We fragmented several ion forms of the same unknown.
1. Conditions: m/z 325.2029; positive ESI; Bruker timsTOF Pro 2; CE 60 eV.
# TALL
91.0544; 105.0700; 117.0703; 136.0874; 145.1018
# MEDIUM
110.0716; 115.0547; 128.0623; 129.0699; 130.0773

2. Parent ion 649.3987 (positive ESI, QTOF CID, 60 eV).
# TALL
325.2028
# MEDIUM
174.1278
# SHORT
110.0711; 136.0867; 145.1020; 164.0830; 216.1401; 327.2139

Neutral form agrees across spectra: 324.1956 from 325.2029 as [M+H]+, 324.1957 from 649.3987 as [2M+H]+.
formula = C19H24N4O
fragments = from the [2M+H]+ precursor, 325.2028 C19H25N4O+, 174.1278 C12H16N+, 145.1020 C11H13+
name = 4-methyl-1-{3-methyl-5H,6H,7H,8H-[1,2,4]triazolo[4,3-a]pyridine-6-carbonyl}-2-phenylpyrrolidine
smiles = Cc1nnc2n1CC(C(=O)N1CC(C)CC1c1ccccc1)CC2
